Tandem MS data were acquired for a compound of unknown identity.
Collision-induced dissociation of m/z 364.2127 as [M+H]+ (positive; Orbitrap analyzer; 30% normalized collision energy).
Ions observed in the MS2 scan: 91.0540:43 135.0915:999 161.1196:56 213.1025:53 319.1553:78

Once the [M+H]+ adduct is accounted for, M = 364.2127 - 1.0073 = 363.2054 Da.
15 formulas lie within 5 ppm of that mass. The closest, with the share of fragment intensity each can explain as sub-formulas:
C21H25N5O -1.3 ppm, 100%
C13H27ClFN9 -2.1 ppm, 100%
C18H26FN5O2 -4.5 ppm, 100%
Result: C21H25N5O (-1.3 ppm, RDBE 12). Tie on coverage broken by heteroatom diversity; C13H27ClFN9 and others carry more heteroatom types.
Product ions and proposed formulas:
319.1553 C19H19N4O+, loss of C2H7N
213.1025 C13H13N2O+, loss of C8H13N3
135.0915 C8H11N2+, loss of C13H15N3O
91.0540 C7H7+, loss of C14H19N5O; benzyl/tropylium
This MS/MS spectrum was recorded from CCc1c(C(=O)NC2CCCc3nn(C)cc32)cnn1Cc1ccccc1, which has the formula C21H25N5O.
